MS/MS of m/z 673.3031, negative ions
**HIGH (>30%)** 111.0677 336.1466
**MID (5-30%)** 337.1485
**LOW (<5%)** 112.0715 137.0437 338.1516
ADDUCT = [2M-H]-
NEUTRAL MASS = 337.1539
FORMULA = C18H19N5O2
NAME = 1-[(3-phenoxyphenyl)methyl]-3-[1-(1H-1,2,4-triazol-3-yl)ethyl]urea
SMILES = CC(NC(=O)NCc1cccc(Oc2ccccc2)c1)c1nc[nH]n1
INSTRUMENT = Bruker timsTOF Pro 2
COLLISION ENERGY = stepped 20/40/60 eV
CCS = 248.2
